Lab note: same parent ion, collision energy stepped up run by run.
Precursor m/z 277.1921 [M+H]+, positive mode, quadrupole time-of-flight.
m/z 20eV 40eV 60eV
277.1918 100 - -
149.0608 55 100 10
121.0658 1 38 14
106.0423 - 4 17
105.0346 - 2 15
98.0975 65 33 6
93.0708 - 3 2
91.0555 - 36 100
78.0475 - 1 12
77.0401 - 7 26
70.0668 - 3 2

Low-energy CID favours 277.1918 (C16H25N2O2+), whereas high-energy CID favours 91.0555 (C7H7+).
Product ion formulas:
149.0608 C9H9O2+; 121.0658 C8H9O+; 106.0423 C7H6O+; 105.0346 C7H5O+; 98.0975 C6H12N+; 91.0555 C7H7+; 78.0475 C6H6+; 77.0401 C6H5+
Proposed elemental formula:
C16H24N2O2
Inferred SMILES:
COc1cc(C(=O)N(C)C2CCN(C)CC2)ccc1C
